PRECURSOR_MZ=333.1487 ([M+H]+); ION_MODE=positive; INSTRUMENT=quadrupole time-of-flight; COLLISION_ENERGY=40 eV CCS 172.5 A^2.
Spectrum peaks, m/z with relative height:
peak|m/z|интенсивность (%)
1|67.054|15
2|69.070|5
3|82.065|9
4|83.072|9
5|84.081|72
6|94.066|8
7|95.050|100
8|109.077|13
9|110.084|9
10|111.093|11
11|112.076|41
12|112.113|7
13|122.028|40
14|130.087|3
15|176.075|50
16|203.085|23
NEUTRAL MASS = 332.1406
DIAGNOSTIC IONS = 84.081 = tetrahydropyridinium (piperidine type)
FORMULA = C14H24N2O5S
RDBE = 4
SMILES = CCS(=O)(=O)N1CCC(C(=O)NC2CCCC2C(=O)O)CC1
